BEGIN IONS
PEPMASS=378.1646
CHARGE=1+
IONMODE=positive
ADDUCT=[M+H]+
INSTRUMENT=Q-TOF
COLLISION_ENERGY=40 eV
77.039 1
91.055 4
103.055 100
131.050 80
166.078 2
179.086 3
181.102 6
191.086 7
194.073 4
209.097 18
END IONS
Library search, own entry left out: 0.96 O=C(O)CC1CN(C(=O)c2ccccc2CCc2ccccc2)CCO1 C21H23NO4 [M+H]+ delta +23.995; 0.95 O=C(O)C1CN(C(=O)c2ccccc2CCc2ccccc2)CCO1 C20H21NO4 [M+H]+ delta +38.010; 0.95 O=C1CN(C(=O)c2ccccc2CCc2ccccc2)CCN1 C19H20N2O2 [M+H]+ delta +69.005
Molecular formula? C22H23N3OS
Product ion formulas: 209.097 C15H13O+; 191.086 C15H11+; 181.102 C14H13+; 179.086 C14H11+; 131.050 C9H7O+; 103.055 C8H7+; 91.055 C7H7+
What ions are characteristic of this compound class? 91.055 = benzyl/tropylium
Anyone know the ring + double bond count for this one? 13
What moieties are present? amide; benzene ring; piperazine; thiazole
Canonical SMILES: O=C(c1ccccc1CCc1ccccc1)N1CCN(c2nccs2)CC1
